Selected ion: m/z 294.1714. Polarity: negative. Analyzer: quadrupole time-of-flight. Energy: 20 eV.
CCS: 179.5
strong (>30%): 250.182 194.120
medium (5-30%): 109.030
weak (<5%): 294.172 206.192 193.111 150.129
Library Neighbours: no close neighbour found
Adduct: [M-H]-
Formula: C16H25NO4
Groups: carboxylic acid; amide; furan
Smiles: Cc1cc(C(=O)N(CC(C)C)CC(C)(C)C)oc1C(=O)O
